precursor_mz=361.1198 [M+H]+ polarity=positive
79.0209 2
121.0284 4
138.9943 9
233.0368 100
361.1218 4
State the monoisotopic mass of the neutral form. 360.1128. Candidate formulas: C9H19F3N8S2 (-0.3 ppm), C20H21ClO4 (-0.9 ppm), C15H22Cl2N4O2 (+1.5 ppm), C13H27Cl2N2O3P (-3.1 ppm); 53 CHNOPSFCl formulas within 5 ppm. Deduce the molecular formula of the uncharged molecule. C20H21ClO4. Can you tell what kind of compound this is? Benzophenones. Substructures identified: ester, ketone, benzene ring, aryl chloride. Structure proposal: CC(C)OC(=O)C(C)(C)Oc1ccc(C(=O)c2ccc(Cl)cc2)cc1. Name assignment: fenofibrate. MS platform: Orbitrap ID-X. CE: NCE 20%.
